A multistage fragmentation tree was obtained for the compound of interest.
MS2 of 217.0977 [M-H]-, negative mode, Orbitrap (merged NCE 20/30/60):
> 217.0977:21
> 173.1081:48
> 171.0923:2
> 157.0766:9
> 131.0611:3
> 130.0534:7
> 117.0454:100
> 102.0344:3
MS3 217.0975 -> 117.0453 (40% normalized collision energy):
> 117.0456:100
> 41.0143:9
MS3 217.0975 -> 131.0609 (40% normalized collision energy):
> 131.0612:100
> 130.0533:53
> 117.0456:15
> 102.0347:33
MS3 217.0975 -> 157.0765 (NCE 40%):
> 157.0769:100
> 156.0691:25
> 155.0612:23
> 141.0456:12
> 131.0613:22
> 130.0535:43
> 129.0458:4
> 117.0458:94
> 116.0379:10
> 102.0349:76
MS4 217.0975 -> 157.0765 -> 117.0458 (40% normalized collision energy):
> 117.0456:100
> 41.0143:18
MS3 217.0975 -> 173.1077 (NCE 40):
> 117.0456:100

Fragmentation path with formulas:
C12H13N2O2- -(C5H8O2)-> C7H5N2-
C12H13N2O2- -(C4H6O2)-> C8H7N2-
C12H13N2O2- -(C2H4O2)-> C10H9N2- -(C3H4)-> C7H5N2-
C12H13N2O2- -(CO2)-> C11H13N2-
Formula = C12H14N2O2
Smiles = CC(C)C(C(=O)O)n1cnc2ccccc21
